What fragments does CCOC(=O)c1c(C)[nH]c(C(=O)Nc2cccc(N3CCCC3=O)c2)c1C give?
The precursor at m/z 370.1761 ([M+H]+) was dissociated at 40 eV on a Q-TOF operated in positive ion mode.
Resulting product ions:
#Ion m/z  Rel. Int.  ion
96.082  12.7
139.024  12.5
148.038  100.0  C8H6NO2+
166.051  11.8
168.103  13.7
177.108  10.7
203.079  14.3  C11H11N2O2+
203.085  27.7
